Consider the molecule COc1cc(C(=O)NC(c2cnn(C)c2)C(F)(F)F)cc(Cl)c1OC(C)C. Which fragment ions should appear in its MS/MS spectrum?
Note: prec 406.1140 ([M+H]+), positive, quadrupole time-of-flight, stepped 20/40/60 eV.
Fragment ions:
# tall (over 30%)
163.0486 406.1149
# medium (5 to 30%)
113.0515 185.0008 364.0678
# short (up to 5%)
83.0613 170.9852 157.0059
Collision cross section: 202.9
